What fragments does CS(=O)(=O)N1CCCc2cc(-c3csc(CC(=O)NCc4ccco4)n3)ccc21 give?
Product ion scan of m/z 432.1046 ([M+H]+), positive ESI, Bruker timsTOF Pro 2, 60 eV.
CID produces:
Small peaks [up to 5%]: 156.081 186.038 [C11H8NS+] 187.044 188.053 [C11H10NS+] 272.084 [C14H14N3OS+]. Mid-size peaks [5 to 30%]: 226.056 227.064 [C13H11N2S+] 228.071 255.059 [C14H11N2OS+]. Big peaks [over 30%]: 81.033 [C5H5O+].
